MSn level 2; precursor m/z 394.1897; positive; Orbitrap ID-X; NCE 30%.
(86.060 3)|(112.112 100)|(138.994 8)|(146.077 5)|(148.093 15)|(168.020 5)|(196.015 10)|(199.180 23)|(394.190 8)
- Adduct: [M+H]+
- Which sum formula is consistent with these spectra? C20H28ClN3O3
- Structural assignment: O=C(NCC(=O)N1CCC(CCN2CCOCC2)CC1)c1cccc(Cl)c1
